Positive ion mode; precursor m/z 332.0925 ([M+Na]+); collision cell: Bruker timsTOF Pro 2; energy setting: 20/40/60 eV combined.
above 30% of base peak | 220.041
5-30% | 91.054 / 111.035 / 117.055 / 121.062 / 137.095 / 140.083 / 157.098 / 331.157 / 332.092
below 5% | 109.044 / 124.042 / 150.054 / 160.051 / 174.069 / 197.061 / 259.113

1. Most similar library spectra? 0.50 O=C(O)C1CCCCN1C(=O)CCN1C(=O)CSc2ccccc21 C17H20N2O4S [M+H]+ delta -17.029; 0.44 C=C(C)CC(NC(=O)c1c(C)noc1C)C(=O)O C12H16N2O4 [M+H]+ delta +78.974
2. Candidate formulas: C15H19NO4S (-0.6 ppm), C7H19Cl2F2N7 (-4.6 ppm), C6H18F3N7S2 (+5.0 ppm), C11H18F2N3O3P (-6.8 ppm); 41 CHNOPSFCl formulas within 10 ppm
3. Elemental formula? C15H19NO4S
4. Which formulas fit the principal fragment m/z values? 220.041 C9H11NNaO2S+, 121.062 C6H10NaO+, 91.054 C7H7+
5. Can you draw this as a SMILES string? CC(NS(=O)(=O)c1ccc2c(c1)CCC2)(C(=O)O)C1CC1
